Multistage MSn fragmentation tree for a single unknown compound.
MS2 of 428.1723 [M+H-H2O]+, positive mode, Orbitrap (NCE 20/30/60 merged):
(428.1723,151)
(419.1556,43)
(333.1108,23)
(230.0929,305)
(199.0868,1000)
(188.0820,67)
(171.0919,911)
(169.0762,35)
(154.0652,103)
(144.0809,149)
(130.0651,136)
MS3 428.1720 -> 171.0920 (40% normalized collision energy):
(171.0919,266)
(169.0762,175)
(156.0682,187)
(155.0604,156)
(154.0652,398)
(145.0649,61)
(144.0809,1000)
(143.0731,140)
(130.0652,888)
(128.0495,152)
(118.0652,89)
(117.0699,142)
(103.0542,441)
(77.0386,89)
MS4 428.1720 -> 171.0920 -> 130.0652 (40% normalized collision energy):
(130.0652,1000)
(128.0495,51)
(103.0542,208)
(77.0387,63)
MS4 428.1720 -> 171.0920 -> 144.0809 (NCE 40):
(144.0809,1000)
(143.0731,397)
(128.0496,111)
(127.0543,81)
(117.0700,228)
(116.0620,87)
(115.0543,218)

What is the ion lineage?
C24H22N5O3+ -(C13H11N3O3)-> C11H11N2+ -(C2H3N)-> C9H8N+
C24H22N5O3+ -(C13H11N3O3)-> C11H11N2+ -(CHN)-> C10H10N+
Assigned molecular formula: C24H23N5O4
Structural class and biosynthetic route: Alkaloids; Anthranilic acid alkaloids; Quinazoline alkaloids
Identify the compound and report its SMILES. CC1NC2N(C1=O)c1ccccc1C2(O)CC1C(=O)NC(C)c2nc3ccccc3c(=O)n21
Compound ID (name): Fumiquinazoline a
Which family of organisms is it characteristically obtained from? Trichocomaceae
